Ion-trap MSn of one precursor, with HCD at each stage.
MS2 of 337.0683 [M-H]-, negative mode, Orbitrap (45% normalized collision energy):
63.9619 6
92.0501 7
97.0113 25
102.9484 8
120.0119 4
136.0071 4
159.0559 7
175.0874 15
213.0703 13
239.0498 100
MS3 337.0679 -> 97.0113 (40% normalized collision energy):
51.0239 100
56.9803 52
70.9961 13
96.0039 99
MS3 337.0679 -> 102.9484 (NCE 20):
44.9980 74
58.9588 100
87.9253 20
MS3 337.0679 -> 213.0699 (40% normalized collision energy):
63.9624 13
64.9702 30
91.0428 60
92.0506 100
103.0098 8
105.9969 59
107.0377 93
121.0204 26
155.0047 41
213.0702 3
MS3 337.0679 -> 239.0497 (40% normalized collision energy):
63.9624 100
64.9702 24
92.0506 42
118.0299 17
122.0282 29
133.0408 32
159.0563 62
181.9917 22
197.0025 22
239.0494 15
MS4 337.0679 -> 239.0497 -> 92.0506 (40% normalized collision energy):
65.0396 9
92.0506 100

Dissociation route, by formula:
C15H17N2O3S2- -(C10H12N2O3S)-> C5H5S-
C15H17N2O3S2- -(C6H4OS)-> C9H13N2O2S-
C15H17N2O3S2- -(C5H6S)-> C10H11N2O3S- -(C4H5NO3S)-> C6H6N-
Formula	C15H18N2O3S2
Smiles	CC(C)NS(=O)(=O)c1ccc(NC(=O)Cc2cccs2)cc1
